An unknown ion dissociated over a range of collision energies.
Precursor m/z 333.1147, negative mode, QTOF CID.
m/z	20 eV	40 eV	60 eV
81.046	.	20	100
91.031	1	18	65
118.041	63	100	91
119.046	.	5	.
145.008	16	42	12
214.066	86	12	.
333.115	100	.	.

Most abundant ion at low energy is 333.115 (C14H17N6O2S-); at high energy it is 81.046 (C4H5N2-).
Question: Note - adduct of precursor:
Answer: [M-H]-
Question: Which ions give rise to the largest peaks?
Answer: 214.066 C8H12N3O2S-; 145.008 C4H5N2O2S-; 118.041 C6H4N3-; 81.046 C4H5N2-
Question: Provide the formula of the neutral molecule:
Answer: C14H18N6O2S
Question: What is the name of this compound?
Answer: 1-methyl-N-(2-methyl-1-{[1,2,4]triazolo[4,3-a]pyridin-3-yl}propyl)-1H-pyrazole-4-sulfonamide
Question: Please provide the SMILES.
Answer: CC(C)C(NS(=O)(=O)c1cnn(C)c1)c1nnc2ccccn12
